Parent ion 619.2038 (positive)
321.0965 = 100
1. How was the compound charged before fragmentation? [2M+Na]+
2. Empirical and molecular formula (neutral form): C15H14N4O3
3. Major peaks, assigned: 321.0965 C15H14N4NaO3+
4. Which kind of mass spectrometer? Bruker timsTOF Pro 2
5. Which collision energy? 20 eV
6. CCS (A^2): 238.5
